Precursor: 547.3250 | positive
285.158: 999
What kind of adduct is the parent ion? [2M+Na]+
State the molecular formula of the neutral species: C15H22N2O2
Instrument: Bruker timsTOF Pro 2
Which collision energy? 20/40/60 eV combined
Collision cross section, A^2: 233.9
